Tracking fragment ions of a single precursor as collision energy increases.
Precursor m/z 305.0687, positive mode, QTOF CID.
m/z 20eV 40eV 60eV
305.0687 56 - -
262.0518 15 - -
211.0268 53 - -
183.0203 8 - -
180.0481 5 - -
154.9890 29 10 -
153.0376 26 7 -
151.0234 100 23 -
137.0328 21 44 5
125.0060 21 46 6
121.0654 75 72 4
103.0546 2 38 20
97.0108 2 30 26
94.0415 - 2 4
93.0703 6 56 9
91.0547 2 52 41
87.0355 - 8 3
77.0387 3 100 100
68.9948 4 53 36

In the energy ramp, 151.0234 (C3H2F3N4+) starts as the base peak and 77.0387 (C6H5+) ends as it.
adduct: [M+H]+
fragments: 211.0268 C5H6F3N4S+; 153.0376 C3H4F3N4+; 151.0234 C3H2F3N4+; 121.0654 C8H9O+; 103.0546 C8H7+; 93.0703 C7H9+; 91.0547 C7H7+; 77.0387 C6H5+
formula: C11H11F3N4OS
smiles: FC(F)(F)Cn1nnnc1SCCOc1ccccc1
